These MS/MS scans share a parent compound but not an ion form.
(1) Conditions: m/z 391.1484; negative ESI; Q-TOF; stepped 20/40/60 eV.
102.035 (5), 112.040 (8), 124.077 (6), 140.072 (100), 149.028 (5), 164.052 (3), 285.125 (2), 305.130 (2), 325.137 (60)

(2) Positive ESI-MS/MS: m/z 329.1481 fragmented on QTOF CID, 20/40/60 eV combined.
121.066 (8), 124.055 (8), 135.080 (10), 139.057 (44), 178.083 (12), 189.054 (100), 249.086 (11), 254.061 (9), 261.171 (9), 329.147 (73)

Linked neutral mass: 346.1502 from 391.1484 as [M+HCOO]-, 346.1514 from 329.1481 as [M+H-H2O]+
Question: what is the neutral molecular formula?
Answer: C16H21F3N2O3
Question: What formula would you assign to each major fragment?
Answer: from the [M+H-H2O]+ precursor, 249.086 C10H12F3N2O2+; 189.054 C9H8F3O+; 178.083 C8H11F3N+
Question: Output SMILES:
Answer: O(C)c1ccc(C(NC(=O)NCCC2(O)CCC2)C(F)(F)F)cc1
